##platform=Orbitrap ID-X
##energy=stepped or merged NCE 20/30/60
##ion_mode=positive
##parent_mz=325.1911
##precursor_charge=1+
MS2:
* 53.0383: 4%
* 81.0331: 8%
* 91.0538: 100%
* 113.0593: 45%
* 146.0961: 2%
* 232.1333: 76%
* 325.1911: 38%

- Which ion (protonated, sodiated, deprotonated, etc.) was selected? [M+H]+
- Suggest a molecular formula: C20H24N2O2
- How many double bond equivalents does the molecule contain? 10
- Best-matching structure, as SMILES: c1ccccc1CN1CCC(Nc2ccccc2)(C(=O)OC)CC1
